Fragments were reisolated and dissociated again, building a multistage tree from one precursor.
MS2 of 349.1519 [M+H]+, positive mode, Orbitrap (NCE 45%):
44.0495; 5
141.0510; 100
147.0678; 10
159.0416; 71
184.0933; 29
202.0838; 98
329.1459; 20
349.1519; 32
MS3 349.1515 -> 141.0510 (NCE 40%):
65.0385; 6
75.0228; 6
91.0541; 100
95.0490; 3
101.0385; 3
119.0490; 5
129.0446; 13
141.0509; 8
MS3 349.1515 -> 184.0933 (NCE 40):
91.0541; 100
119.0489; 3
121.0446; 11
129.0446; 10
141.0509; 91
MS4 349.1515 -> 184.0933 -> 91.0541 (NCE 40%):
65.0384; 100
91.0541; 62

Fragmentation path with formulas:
C19H20F3N2O+ -(C11H13FN2O)-> C8H7F2+
C19H20F3N2O+ -(C9H8FNO)-> C10H12F2N+ -(C3H5F2N)-> C7H7+
{"formula": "C19H19F3N2O", "smiles": "O=c1cccc2n1CC1CC2CN(Cc2cccc(C(F)(F)F)c2)C1"}
